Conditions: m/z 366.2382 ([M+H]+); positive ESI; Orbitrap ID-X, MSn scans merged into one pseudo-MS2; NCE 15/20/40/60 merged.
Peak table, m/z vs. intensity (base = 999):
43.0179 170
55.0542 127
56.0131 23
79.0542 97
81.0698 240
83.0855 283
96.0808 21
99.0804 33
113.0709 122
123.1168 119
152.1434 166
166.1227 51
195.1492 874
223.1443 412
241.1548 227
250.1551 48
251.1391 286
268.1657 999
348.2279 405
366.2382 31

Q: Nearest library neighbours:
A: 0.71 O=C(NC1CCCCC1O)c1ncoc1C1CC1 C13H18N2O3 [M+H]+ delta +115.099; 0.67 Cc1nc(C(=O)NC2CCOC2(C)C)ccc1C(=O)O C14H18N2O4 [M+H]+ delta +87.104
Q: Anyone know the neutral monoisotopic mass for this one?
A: 365.2315
Q: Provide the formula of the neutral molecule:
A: C19H31N3O4
Q: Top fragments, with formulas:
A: 268.1657 C13H22N3O3+, 223.1443 C12H19N2O2+, 195.1492 C11H19N2O+
Q: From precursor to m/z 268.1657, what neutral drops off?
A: C6H10O
Q: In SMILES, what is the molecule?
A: CC1CC(C)(C)CC2(C1)NC(=O)N(CC(=O)NC(C)(CO)C1CC1)C2=O
